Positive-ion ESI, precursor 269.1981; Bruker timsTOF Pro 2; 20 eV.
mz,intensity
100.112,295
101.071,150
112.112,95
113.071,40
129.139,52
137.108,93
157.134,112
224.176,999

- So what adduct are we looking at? [M+H]+
- Determine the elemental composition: C13H24N4O2
- Which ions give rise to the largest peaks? 224.176 C12H22N3O+; 157.134 C8H17N2O+; 137.108 C8H13N2+; 129.139 C7H17N2+; 113.071 C5H9N2O+; 112.112 C7H14N+; 101.071 C4H9N2O+; 100.112 C6H14N+
- Which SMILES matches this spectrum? CC(C)CC(C)(NCc1nnc(C(C)C)o1)C(N)=O
